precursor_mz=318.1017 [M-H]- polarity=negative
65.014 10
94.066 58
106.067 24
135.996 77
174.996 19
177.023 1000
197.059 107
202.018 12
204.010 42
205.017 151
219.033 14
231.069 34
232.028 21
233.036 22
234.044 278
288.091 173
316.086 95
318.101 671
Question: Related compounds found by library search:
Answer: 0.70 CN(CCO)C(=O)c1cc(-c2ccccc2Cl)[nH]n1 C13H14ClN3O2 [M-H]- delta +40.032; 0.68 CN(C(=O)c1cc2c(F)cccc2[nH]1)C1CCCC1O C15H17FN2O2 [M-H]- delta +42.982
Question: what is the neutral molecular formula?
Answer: C16H18ClN3O2
Question: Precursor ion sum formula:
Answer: C16H17ClN3O2-
Question: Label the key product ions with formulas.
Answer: 288.091 C15H15ClN3O-; 234.044 C11H9ClN3O-; 205.017 C10H6ClN2O-; 177.023 C9H6ClN2-; 94.066 C6H8N-
Question: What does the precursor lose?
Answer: CH2O (formaldehyde) to 288.091
Question: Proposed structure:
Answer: CN(CC1(CO)CC1)C(=O)c1cc(-c2ccc(Cl)cc2)n[nH]1
Question: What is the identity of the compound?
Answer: 3-(4-chlorophenyl)-N-{[1-(hydroxymethyl)cyclopropyl]methyl}-N-methyl-1H-pyrazole-5-carboxamide
Question: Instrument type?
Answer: Bruker timsTOF Pro 2
Question: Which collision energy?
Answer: 40 eV
Question: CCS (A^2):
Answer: 179.1
